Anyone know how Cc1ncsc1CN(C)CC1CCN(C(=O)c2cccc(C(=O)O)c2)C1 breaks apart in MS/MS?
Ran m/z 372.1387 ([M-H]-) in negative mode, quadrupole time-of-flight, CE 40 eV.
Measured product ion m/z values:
           n          M/Z  Intensity %   Annotation
           1       81.975           12        C3NS-
           2       96.999           12      C4H3NS-
           3      110.007            9      C5H4NS-
           4      111.015           60      C5H5NS-
           5      112.022           12      C5H6NS-
           6      120.046           19      C7H6NO-
           7      125.018            2     C5H5N2S-
           8      139.034            3     C6H7N2S-
           9      141.049            4     C6H9N2S-
          10      146.061            5      C9H8NO-
          11      174.093            5    C11H12NO-
          12      217.134            5   C13H17N2O-
          13      270.161            8
          14      287.122            5
          15      313.125            3
          16      328.150          100  C18H22N3OS-
CCS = 191.2
